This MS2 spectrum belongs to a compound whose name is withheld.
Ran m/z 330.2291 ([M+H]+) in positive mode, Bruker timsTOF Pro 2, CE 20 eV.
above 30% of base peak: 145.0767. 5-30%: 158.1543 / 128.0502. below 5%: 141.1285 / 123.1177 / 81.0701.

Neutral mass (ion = [M+H]+): 330.2291 - 1.0073 = 329.2218 Da.
Of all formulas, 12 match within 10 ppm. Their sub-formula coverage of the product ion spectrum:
C18H27N5O +0.8 ppm, 100%
C15H28FN5O2 -2.7 ppm, 22%
C16H32N3O2P -4.2 ppm, 22%
C17H32ClN3O -4.8 ppm, 22%
C17H31NO5 +4.9 ppm, 22%
Fragment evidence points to C18H27N5O; deviation +0.8 ppm, 8 rings plus double bonds.
Fragments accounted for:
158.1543 C9H20NO+, loss of C9H8N4
141.1285 C9H17O+, loss of C9H11N5
Pieces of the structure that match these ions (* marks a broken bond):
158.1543 *NCC1CCCOC1C(C)C
141.1285 *CC1CCCOC1C(C)C
Confirmed: CC(C)C1OCCCC1CNC(C)c1ccc(-n2cnnn2)cc1 (C18H27N5O).
